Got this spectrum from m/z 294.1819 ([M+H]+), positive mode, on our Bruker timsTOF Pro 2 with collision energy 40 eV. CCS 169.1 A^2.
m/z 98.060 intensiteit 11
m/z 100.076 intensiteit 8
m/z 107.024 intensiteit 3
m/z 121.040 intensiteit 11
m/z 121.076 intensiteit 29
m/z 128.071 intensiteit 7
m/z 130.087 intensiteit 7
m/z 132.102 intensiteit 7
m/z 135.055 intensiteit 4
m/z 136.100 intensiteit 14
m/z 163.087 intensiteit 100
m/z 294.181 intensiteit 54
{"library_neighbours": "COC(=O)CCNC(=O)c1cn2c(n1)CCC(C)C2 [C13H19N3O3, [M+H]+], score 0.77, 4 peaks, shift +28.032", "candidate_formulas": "C15H23N3O3 (+2.3 ppm), C10H24ClN7O (+5.2 ppm), C15H23F4N (-7.0 ppm), C8H20FN9O2 (+7.6 ppm); 13 CHNOPSFCl formulas within 10 ppm", "formula": "C15H23N3O3", "fragments": "163.087 C9H11N2O+, 136.100 C8H12N2+, 121.076 C7H9N2+", "diagnostic_ions": "100.076 = methylene-morpholinium", "groups": "amide, methoxy, morpholine, imidazole", "smiles": "COCC1COCCN1C(=O)c1cnc2n1CCCCC2"}
